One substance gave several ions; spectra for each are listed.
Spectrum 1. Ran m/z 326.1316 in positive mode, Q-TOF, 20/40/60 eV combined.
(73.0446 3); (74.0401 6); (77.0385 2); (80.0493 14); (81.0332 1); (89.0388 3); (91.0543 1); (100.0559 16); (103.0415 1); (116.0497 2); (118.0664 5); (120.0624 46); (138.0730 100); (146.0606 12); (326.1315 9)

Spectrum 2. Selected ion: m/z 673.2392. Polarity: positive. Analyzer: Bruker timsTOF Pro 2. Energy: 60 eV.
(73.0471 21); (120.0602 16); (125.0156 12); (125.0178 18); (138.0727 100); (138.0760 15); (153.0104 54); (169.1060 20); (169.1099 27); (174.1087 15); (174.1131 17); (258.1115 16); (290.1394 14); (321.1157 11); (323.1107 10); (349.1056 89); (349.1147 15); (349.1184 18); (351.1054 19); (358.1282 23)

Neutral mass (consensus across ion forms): 325.1243 from 326.1316 as [M+H]+; 325.1250 from 673.2392 as [2M+Na]+
formula: C15H17F2N3O3
fragments: from the [2M+Na]+ precursor, 138.0727 C5H10F2NO+; 120.0602 C5H8F2N+
name: N-[(4-cyano-3-methoxyphenyl)methyl]-4,4-difluoro-2-(hydroxymethyl)pyrrolidine-1-carboxamide
smiles: COc1cc(CNC(=O)N2CC(F)(F)CC2CO)ccc1C#N
